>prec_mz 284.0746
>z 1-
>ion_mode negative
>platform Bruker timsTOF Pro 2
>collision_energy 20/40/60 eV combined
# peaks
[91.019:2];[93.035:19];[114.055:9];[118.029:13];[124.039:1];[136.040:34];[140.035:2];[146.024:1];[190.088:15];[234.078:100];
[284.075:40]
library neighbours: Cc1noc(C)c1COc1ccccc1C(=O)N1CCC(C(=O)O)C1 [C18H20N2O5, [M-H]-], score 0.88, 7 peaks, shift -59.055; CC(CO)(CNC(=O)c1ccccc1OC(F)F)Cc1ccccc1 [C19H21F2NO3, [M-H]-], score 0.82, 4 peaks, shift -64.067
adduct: [M-H]-
candidate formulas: C16H15NO2S (-1.7 ppm), C13H13F2NO4 (+2.1 ppm), C10H18Cl2FN3O (+2.7 ppm), C9H15N7S2 (-4.1 ppm), C13H16FNO3S (-5.7 ppm); 31 CHNOPSFCl formulas within 10 ppm
formula: C13H13F2NO4
fragments: 234.078 C12H12NO4-; 136.040 C7H6NO2-; 93.035 C6H5O-
smiles: O=C(NCC1(C(=O)O)CC1)c1ccccc1OC(F)F
